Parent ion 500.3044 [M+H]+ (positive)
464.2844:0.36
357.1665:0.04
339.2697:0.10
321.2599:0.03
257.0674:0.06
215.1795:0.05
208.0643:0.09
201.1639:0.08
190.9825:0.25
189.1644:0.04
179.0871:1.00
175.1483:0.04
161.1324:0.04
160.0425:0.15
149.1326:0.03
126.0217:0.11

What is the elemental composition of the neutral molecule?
C26H45NO6S
Major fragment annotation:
464.2844 C26H42NO4S+; 339.2697 C24H35O+; 208.0643 C7H14NO4S+; 160.0425 C6H10NO2S+; 126.0217 C2H8NO3S+
Anyone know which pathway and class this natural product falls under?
Terpenoids / Steroids / Cholane steroids
What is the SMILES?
C12(C)CCC3C(C(O)CC4CC(O)CCC43C)C1CCC2C(C)CCC(=O)NCCS(=O)(=O)O
What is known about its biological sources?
Homo sapiens
MS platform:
Orbitrap ID-X
CE:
NCE 20%
